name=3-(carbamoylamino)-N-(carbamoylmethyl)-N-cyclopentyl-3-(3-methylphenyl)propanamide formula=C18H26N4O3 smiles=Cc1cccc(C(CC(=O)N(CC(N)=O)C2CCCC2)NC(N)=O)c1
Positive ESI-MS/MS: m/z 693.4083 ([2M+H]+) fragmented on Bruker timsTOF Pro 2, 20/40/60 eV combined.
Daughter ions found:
ABUNDANT: m/z 163.0873 [C9H11N2O+]	270.1489 [C17H20NO2+]	330.1816 [C18H24N3O3+]	347.2079 [C18H27N4O3+]
LESS ABUNDANT: m/z 120.0816 [C8H10N+]	141.1016 [C7H13N2O+]	143.1182 [C7H15N2O+]	145.0654 [C10H9O+]	168.1026 [C9H14NO2+]	205.0972 [C11H13N2O2+]	313.1553 [C18H21N2O3+]
LOW ABUNDANCE: m/z 98.0973 [C6H12N+]	140.1061 [C8H14NO+]
CCS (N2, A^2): 261.1
